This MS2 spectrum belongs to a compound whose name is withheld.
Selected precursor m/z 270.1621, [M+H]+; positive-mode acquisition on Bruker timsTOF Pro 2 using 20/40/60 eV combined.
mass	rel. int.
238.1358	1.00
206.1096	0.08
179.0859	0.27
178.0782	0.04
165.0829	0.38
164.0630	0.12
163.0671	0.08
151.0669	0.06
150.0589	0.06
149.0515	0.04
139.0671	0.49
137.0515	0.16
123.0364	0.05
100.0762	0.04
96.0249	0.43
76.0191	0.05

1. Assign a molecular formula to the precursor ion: C13H21FN3O2+
2. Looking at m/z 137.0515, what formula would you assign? C7H6FN2+
3. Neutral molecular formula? C13H20FN3O2
4. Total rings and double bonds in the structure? 5
5. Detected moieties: methoxy, tertiary amine, aniline nitrogen, pyridine, piperazine, aryl fluoride
6. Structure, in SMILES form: COC(CN1CCN(c2ccc(F)cn2)CC1)OC
